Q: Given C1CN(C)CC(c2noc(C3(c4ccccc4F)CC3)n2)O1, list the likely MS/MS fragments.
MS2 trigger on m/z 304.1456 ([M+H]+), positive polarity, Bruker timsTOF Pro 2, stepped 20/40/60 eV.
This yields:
(70.0655, 19) [C4H8N+] (72.0812, 9) [C4H10N+] (100.0760, 100) [C5H10NO+] (109.0452, 8) [C7H6F+] (115.0546, 14) [C9H7+] (133.0452, 8) [C9H6F+] (135.0610, 20) [C9H8F+] (304.1462, 59) [C16H19FN3O2+]
CCS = 179.2
